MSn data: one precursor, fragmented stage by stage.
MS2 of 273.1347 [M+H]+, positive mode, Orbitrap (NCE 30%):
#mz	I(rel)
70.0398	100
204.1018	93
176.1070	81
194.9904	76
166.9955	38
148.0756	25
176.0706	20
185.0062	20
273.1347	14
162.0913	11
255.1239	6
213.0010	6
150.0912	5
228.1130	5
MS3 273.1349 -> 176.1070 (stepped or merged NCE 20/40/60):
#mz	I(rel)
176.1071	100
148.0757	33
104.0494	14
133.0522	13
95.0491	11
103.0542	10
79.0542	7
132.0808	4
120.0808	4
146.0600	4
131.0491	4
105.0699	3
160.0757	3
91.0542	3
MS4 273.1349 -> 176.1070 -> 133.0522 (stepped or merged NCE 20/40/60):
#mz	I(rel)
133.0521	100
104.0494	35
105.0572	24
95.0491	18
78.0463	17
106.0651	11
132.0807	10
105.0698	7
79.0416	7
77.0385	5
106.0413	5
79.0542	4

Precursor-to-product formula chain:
C14H17N4O2+ -(C3H3N3O)-> C11H14NO+ -(C3H7)-> C8H7NO+
Elemental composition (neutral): C14H16N4O2. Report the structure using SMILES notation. CC(C(=O)N1CCCc2cccc(O)c21)n1cncn1. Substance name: 1-(8-hydroxy-1,2,3,4-tetrahydroquinolin-1-yl)-2-(1H-1,2,4-triazol-1-yl)propan-1-one.
